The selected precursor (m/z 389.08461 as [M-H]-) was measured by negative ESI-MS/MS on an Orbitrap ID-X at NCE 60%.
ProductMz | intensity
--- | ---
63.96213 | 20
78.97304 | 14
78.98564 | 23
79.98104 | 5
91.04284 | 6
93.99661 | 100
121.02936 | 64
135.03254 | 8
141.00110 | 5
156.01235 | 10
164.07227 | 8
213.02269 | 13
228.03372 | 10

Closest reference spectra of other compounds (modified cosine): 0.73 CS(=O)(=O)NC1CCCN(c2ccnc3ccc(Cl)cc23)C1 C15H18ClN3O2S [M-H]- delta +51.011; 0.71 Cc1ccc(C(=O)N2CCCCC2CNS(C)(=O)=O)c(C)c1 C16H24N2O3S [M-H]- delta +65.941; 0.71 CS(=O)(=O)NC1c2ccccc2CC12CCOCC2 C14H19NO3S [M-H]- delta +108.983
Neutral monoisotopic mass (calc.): 390.0919
Neutral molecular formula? C15H22N2O6S2
Determine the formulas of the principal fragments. 121.02936 C7H5O2-; 93.99661 CH4NO2S-; 78.98564 CH3O2S-
Identify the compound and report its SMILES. CCOC(=O)c1cccc(S(=O)(=O)N2CCCC(NS(C)(=O)=O)C2)c1
